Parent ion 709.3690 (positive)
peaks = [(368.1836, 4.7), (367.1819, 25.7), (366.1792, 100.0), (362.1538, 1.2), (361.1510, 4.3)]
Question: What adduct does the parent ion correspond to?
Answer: [2M+Na]+
Question: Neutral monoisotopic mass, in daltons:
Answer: 343.1896
Question: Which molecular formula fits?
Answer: C19H25N3O3
Question: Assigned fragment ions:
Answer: 366.1792 C19H25N3NaO3+
Question: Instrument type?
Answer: Bruker timsTOF Pro 2
Question: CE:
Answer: 20 eV
Question: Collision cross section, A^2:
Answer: 269.7
